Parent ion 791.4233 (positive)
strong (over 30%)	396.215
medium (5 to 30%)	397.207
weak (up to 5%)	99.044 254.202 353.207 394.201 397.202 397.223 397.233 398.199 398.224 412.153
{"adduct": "[2M+H]+", "formula": "C20H25N7O2", "smiles": "CC(C(=O)Nc1nc2ccccc2n1CCCn1ccnc1)N1CCNCC1=O", "instrument": "Bruker timsTOF Pro 2", "collision_energy": "20 eV", "ccs": "266.3"}
